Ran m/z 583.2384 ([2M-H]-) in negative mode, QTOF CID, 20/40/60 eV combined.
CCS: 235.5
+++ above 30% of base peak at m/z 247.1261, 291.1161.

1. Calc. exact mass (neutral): 292.1223
2. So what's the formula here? C15H17FN2O3
3. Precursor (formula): C30H33F2N4O6-
